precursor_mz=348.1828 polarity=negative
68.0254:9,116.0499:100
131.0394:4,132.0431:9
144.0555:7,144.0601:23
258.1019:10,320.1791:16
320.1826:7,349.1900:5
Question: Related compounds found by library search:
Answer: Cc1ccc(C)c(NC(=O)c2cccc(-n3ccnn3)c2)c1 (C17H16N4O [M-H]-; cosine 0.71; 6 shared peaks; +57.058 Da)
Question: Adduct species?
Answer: [M-H]-
Question: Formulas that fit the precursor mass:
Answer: C12H24F5N5O (-0.1 ppm), C20H23N5O (-0.5 ppm), C19H28ClN3O (-5.8 ppm), C16H31NO5S (-6.4 ppm), C15H29FN3O3P (-8.5 ppm); 27 CHNOPSFCl formulas within 10 ppm
Question: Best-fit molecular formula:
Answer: C20H23N5O
Question: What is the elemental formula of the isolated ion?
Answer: C20H22N5O-
Question: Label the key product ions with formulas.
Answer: 131.0394 C8H5NO-, 68.0254 C2H2N3-
Question: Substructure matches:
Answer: amide; tertiary amine; benzene ring
Question: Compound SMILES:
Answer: CCN(CC)Cc1ccccc1NC(=O)c1cccc(-n2ccnn2)c1
Question: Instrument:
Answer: Bruker timsTOF Pro 2
Question: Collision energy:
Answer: 40 eV
Question: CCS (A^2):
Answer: 189.8
